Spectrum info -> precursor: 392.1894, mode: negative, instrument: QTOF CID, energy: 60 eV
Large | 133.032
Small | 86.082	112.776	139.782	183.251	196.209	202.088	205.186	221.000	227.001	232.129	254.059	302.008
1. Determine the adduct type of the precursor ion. [M-H]-
2. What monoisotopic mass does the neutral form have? 393.1974
3. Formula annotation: C21H31NO4S
4. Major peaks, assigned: 133.032 C5H9O2S-
5. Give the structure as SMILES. O=C(NCC1(CCO)CCCCC1)c1ccc(S(=O)(=O)C2CCCC2)cc1
